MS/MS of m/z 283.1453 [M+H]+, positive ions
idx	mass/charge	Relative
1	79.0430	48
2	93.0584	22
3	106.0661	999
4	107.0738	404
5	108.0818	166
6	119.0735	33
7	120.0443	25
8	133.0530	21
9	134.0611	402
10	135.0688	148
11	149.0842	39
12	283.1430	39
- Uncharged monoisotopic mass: 282.1368
- Composition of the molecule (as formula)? C17H18N2O2
- Fragmentation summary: 135.0688 C8H9NO+; 134.0611 C8H8NO+; 108.0818 C7H10N+; 107.0738 C7H9N+; 106.0661 C7H8N+
- Annotated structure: COc1ccc2c(c1)CCN2C(=O)C(C)c1cccnc1
- MS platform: Bruker timsTOF Pro 2
- CE: 40 eV
- Collision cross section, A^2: 175.0
